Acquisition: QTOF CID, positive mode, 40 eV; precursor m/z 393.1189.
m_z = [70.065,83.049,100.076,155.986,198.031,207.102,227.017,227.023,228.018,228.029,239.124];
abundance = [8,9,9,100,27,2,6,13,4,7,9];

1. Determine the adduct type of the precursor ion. [M+Na]+
2. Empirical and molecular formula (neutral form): C17H23ClN2O5
3. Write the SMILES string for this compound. CC(C)Oc1ncc(C(=O)N(CCC(=O)O)C2CCOCC2)cc1Cl
